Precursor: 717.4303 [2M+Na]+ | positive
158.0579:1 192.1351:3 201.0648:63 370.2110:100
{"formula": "C19H29N3O3", "fragments": "370.2110 C19H29N3NaO3+, 201.0648 C11H9N2O2+", "smiles": "CCOC1CC(N(C)C(=O)NCc2ccc(C)n(C)c2=O)C12CCC2", "instrument": "Bruker timsTOF Pro 2", "collision_energy": "60 eV", "ccs": "275.4"}
